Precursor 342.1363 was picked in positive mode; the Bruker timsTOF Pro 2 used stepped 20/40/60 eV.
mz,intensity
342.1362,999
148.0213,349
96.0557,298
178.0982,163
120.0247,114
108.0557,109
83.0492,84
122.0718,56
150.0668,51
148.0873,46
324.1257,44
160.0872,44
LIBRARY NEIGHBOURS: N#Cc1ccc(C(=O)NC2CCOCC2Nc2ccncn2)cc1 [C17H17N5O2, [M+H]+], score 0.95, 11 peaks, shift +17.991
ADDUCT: [M+H]+
CANDIDATE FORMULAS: C17H16FN5O2 (+0.6 ppm), C12H17ClFN9 (+3.2 ppm), C18H25Cl2NO (-6.7 ppm); 54 CHNOPSFCl formulas within 10 ppm
FORMULA: C17H16FN5O2
GROUPS: amide, nitrile, benzene ring, pyrimidine, aryl fluoride
SMILES: N#Cc1cc(C(=O)NC2CCOCC2Nc2ccncn2)ccc1F
